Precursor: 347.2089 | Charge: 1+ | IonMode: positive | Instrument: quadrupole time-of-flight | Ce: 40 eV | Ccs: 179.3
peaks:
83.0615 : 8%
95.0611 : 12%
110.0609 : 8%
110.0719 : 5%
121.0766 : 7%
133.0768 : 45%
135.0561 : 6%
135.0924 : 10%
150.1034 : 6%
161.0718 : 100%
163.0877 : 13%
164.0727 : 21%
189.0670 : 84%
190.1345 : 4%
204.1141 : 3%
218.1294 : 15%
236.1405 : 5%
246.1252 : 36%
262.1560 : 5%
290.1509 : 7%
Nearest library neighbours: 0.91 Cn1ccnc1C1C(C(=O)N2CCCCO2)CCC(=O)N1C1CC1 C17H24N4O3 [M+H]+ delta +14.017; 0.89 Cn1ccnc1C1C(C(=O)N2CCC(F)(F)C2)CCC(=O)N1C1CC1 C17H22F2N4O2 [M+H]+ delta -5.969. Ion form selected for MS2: [M+H]+. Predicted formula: C18H26N4O3. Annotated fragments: 246.1252 C13H16N3O2+; 189.0670 C10H9N2O2+; 164.0727 C9H10NO2+; 161.0718 C9H9N2O+; 133.0768 C8H9N2+. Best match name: (5S,6S)-1-cyclopropyl-6-(1-methyl-1H-imidazol-2-yl)-5-(1,2-oxazepane-2-carbonyl)piperidin-2-one. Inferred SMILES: C1CC1N1C(=O)CCC(C(=O)N2CCCCCO2)C1c1nccn1C.
